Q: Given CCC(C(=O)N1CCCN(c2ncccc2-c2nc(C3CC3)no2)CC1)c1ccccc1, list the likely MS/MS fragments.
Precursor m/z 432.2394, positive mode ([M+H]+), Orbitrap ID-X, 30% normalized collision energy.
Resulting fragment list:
Peak m/z	height	annotation
58.065	61	C3H8N+
91.054	249	C7H7+
119.085	645	C9H11+
161.071	85
190.123	31	C12H16NO+
204.138	509	C13H18NO+
229.108	597	C12H13N4O+
241.108	73	C13H13N4O+
243.124	195	C13H15N4O+
286.166	1000	C15H20N5O+
432.239	295	C25H30N5O2+
